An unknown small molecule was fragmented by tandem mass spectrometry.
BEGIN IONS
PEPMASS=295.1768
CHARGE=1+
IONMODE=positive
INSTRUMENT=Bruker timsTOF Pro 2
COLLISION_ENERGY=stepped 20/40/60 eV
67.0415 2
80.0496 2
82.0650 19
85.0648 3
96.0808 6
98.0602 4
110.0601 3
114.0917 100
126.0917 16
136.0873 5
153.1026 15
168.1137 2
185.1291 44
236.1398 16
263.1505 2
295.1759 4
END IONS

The [M+H]+ assignment implies a neutral mass of 295.1768 - 1.0073 = 294.1695 Da.
For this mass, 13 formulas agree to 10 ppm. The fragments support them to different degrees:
C14H22N4O3 +1.1 ppm, 100%
C11H23FN4O4 -2.8 ppm, 89%
C12H27N2O4P -4.5 ppm, 91%
C8H23N8O2P +4.6 ppm, 98%
Taking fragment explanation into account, C14H22N4O3 ranks highest (+1.1 ppm; RDBE 6).
Observed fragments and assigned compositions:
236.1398 C12H18N3O2+, loss of C2H5NO
185.1291 C9H17N2O2+, loss of C5H6N2O
126.0917 C7H12NO+, loss of C7H11N3O2
114.0917 C6H12NO+, loss of C8H11N3O2
82.0650 C5H8N+, loss of C9H15N3O3
Observed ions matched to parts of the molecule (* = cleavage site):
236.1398 *C1(COC)CCCN1Cc1noc(C2CC2)n1
185.1291 *CN1CCCC1(COC)C(=O)NC
126.0917 *CN1CCCC1(*)COC
114.0917 *N1CCCC1(*)COC
Assigned: 1-[(5-cyclopropyl-1,2,4-oxadiazol-3-yl)methyl]-2-(methoxymethyl)-N-methylpyrrolidine-2-carboxamide / C14H22N4O3 / CNC(=O)C1(COC)CCCN1Cc1noc(C2CC2)n1
